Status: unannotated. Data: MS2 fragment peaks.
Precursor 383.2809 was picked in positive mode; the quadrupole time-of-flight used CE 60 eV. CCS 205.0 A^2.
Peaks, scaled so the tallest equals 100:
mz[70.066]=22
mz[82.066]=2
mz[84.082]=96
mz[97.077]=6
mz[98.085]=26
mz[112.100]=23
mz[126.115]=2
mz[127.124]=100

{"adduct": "[M+H]+", "formula": "C23H34N4O", "smiles": "CCc1cccc2c(C3CCN(C(=O)C(C)N4CCN(C)CC4)CC3)c[nH]c12"}
